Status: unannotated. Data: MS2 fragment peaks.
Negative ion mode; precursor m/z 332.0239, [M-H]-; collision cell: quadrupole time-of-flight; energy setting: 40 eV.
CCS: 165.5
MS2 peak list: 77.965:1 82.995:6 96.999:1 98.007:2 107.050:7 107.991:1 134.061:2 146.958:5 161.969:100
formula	C13H13F2NO3S2
smiles	Cc1ccc(OC(F)F)c(CNS(=O)(=O)c2ccsc2)c1
